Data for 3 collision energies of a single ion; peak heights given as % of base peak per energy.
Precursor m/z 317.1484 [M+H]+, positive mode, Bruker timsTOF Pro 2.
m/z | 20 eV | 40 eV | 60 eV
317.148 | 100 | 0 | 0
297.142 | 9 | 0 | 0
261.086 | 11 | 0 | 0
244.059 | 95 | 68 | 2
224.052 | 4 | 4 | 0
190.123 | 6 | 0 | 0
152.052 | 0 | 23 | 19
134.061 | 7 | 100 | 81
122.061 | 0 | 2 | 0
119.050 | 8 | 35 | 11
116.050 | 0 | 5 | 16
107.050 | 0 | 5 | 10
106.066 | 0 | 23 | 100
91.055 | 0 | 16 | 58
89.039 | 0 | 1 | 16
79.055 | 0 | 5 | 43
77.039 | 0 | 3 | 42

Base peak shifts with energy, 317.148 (C15H20F3N2O2+) first, then 106.066 (C7H8N+) at the top of the ramp.
Q: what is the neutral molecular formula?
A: C15H19F3N2O2
Q: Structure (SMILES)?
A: CCC(C)NC(=O)c1cccc(CNC(=O)CC(F)(F)F)c1
